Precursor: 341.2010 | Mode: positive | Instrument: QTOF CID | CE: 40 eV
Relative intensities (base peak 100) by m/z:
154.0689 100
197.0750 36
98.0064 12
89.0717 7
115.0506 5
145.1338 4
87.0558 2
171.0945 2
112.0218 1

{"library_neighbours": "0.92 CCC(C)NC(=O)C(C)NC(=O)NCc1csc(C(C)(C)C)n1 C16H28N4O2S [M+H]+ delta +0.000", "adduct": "[M+H]+", "neutral_mass": "340.1933", "candidate_formulas": "C16H28N4O2S (+1.3 ppm), C15H33ClN2O2S (-4.1 ppm), C13H32N4O2S2 (-8.7 ppm), C20H30ClFO (-9.4 ppm); 33 CHNOPSFCl formulas within 10 ppm", "formula": "C16H28N4O2S", "smiles": "CC(NC(=O)NCc1csc(C(C)(C)C)n1)C(=O)NC(C)(C)C"}
